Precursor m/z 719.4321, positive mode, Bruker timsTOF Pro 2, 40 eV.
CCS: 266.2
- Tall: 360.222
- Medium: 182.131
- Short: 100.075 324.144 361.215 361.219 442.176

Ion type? [2M+H]+. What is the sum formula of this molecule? C19H26FN5O. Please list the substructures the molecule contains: secondary amine, tertiary amine, pyridine, morpholine, imidazole, aryl fluoride. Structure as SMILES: CN1CCOC(CNC(c2cncc(F)c2)C2CC2)C1c1cncn1C.
